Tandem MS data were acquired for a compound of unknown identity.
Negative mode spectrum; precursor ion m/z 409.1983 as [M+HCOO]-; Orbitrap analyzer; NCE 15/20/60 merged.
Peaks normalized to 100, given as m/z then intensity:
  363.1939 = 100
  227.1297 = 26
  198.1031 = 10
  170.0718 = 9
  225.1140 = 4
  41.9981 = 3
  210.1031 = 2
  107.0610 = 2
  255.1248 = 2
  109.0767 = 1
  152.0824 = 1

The [M+HCOO]- assignment implies a neutral mass of 409.1983 - 44.9982 = 364.2001 Da.
Neutral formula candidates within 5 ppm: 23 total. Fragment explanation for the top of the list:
C16H29FN2O6 -2.4 ppm, 86%
C20H24N6O -2.9 ppm, 100%
C17H33FN2OS2 -4.8 ppm, 99%
Annotation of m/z 152.0824 as C7H10N3O- requires C20H24N6O; C17H33FN2OS2 cannot supply it.
Fragment-based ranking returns C20H24N6O; error = -2.9 ppm, RDBE = 12.
Major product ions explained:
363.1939 C20H23N6O-, loss of formic acid from the adduct (CH2O2)
227.1297 C13H15N4-, loss of C8H10N2O3
225.1140 C13H13N4-, loss of C8H12N2O3
198.1031 C12H12N3-, loss of C9H13N3O3
170.0718 C10H8N3-, loss of C11H17N3O3
We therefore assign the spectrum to CC(C)(C(=O)N1CCC(c2nc(-c3ccccc3)n[nH]2)CC1)c1cnc[nH]1, a compound of formula C20H24N6O.
